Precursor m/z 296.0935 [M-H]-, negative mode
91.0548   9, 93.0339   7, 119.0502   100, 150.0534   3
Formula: C17H15NO4
Fragments: 119.0502 C8H7O-; 93.0339 C6H5O-; 91.0548 C7H7-
Name: 3-{[(2,3-dihydro-1-benzofuran-3-yl)formamido]methyl}benzoic acid
Smiles: C1Oc2ccccc2C1C(=O)NCc1cccc(C(=O)O)c1
Instrument: Bruker timsTOF Pro 2
Collision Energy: 60 eV
Ccs: 189.3
